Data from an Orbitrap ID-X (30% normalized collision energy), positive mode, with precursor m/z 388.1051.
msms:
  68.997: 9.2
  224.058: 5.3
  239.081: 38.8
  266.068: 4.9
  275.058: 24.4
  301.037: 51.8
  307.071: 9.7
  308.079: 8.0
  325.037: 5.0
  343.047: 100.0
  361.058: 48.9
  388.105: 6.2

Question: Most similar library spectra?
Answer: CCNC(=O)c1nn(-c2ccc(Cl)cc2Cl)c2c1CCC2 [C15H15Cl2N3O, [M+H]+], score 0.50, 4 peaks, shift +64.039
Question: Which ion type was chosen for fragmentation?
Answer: [M+H]+
Question: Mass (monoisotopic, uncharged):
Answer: 387.0986
Question: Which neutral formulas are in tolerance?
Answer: C15H22ClF3NO3P (+0.1 ppm), C13H18F4N3O4P (+1.9 ppm), C19H18ClN3O4 (-2.0 ppm), C14H15F2N5O6 (-3.1 ppm); 72 CHNOPSFCl formulas within 5 ppm
Question: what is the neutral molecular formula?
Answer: C19H18ClN3O4
Question: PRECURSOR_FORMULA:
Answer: C19H19ClN3O4+
Question: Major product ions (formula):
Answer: 343.047 C17H12ClN2O4+; 307.071 C17H11N2O4+; 301.037 C15H10ClN2O3+; 275.058 C14H12ClN2O2+; 224.058 C10H11ClN3O+
Question: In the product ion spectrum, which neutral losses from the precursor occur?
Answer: C2H7N (dimethylamine or ethylamine) to 343.047
Question: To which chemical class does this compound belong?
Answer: Pyrazoles
Question: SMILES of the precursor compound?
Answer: CCNC(=O)c1[nH]nc(-c2cc(Cl)c(O)cc2O)c1-c1ccc(OC)cc1
Question: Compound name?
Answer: 5-(5-chloro-2,4-dihydroxyphenyl)-N-ethyl-4-(4-methoxyphenyl)-1H-pyrazole-3-carboxamide
